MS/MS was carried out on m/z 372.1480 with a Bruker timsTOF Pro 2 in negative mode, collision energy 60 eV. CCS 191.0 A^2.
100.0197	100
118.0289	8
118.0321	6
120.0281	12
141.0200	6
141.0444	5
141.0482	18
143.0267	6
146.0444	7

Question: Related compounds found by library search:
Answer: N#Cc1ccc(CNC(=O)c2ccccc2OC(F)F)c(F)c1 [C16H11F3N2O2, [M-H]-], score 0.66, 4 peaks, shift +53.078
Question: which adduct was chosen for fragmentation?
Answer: [M+HCOO]-
Question: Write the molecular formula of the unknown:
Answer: C17H18FN5O
Question: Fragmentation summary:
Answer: 141.0444 C9H5N2-; 118.0289 C7H4NO-; 100.0197 C7H2N-
Question: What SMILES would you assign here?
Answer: CN(C)c1ccc(CNC(=O)NCc2ccc(C#N)cc2F)cn1
Question: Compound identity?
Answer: 1-[(4-cyano-2-fluorophenyl)methyl]-3-{[6-(dimethylamino)pyridin-3-yl]methyl}urea
